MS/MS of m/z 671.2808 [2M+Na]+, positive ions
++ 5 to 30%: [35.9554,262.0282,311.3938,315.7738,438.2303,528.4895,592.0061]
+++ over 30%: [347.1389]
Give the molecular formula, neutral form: C19H20N2O3. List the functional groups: carboxylic acid, amide, benzene ring, pyridine, piperidine. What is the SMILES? Cc1nc(-c2ccccc2)ccc1C(=O)N1CCCC(C(=O)O)C1. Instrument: Bruker timsTOF Pro 2. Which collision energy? stepped 20/40/60 eV.
